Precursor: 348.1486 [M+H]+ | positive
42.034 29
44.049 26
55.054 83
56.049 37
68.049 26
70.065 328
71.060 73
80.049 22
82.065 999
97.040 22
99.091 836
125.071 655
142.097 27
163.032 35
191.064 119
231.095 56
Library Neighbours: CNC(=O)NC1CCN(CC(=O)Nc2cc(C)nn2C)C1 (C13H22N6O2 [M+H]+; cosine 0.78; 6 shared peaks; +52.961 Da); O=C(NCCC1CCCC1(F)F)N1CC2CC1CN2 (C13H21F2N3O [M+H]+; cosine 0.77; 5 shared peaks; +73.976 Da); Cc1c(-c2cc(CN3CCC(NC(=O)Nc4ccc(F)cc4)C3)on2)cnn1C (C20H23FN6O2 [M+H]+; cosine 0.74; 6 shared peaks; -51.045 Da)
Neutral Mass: 347.1416
Candidate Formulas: C12H26FNO7S (-0.2 ppm), C16H21N5O2S (-0.8 ppm), C16H18F5N3 (-2.2 ppm), C11H24F2N3O5P (-2.4 ppm); 31 CHNOPSFCl formulas within 5 ppm
Formula: C16H21N5O2S
Fragments: 231.095 C13H15N2S+; 191.064 C10H11N2S+; 125.071 C6H9N2O+; 99.091 C5H11N2+; 82.065 C5H8N+; 71.060 C3H7N2+; 70.065 C4H8N+; 55.054 C4H7+
Groups: amide; tertiary amine; nitrile; urea; pyrrolidine; thiophene
Smiles: N#Cc1c(NC(=O)CN2CCC(NC(N)=O)C2)sc2c1CCCC2
Instrument: Orbitrap ID-X
Collision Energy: 60% (normalized)
